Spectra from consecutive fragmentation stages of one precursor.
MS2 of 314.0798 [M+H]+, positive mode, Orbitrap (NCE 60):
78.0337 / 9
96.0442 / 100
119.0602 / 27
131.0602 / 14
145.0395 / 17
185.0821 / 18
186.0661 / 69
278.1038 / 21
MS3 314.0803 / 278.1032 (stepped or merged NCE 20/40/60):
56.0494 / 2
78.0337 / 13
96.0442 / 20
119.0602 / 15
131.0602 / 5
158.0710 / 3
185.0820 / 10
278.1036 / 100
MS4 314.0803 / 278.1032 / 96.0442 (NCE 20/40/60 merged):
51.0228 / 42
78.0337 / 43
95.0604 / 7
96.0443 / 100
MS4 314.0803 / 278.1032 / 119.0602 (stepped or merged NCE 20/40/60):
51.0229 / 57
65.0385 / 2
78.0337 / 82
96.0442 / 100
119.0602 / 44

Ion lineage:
C15H13ClN5O+, minus ClH gives C15H12N5O+
Determine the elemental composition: C15H12ClN5O
Write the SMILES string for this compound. Cc1c(C(=O)Nc2cccnc2Cl)cnn1-c1ccccn1
